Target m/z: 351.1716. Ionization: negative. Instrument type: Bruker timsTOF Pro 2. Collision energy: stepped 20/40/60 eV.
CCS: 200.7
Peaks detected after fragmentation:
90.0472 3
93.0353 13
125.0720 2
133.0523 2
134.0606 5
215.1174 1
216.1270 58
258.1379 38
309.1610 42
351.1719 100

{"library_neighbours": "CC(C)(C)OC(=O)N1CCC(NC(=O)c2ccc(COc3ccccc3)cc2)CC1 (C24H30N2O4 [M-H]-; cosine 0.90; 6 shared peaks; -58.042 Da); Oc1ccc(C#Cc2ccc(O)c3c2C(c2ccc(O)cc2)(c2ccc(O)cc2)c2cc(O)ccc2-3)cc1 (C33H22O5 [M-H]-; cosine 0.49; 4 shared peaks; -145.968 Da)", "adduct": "[M-H]-", "neutral_mass": "352.1787", "candidate_formulas": "C21H24N2O3 (+0.5 ppm), C11H25FN8O2S (-4.7 ppm), C16H30F2N2S2 (-8.4 ppm), C18H34Cl2S (+8.7 ppm); 47 CHNOPSFCl formulas within 10 ppm", "formula": "C21H24N2O3", "fragments": "309.1610 C19H21N2O2-; 258.1379 C15H18N2O2-; 216.1270 C13H16N2O-; 134.0606 C8H8NO-; 93.0353 C6H5O-; 90.0472 C7H6-", "smiles": "CC(=O)N1CCC(NC(=O)c2ccc(COc3ccccc3)cc2)CC1", "name": "N-(1-acetylpiperidin-4-yl)-4-(phenoxymethyl)benzamide"}
